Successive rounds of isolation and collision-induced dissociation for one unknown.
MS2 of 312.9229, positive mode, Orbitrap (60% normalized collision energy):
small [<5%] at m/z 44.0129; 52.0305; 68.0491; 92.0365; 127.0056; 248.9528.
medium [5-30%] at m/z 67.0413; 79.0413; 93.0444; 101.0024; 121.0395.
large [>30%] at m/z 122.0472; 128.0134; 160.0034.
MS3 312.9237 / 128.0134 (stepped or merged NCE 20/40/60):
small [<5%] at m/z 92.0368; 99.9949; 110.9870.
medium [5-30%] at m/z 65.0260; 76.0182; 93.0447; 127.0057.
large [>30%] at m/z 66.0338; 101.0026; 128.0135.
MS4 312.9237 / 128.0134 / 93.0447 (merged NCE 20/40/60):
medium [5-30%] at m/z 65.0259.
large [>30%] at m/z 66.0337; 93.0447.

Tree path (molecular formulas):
C7H7ClIN2O2+, minus C2H2IO2 gives C5H5ClN2+, minus Cl gives C5H5N2+
Which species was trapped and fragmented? [M+H]+. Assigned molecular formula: C7H6ClIN2O2. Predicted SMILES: COC(=O)c1cc(N)nc(Cl)c1I.
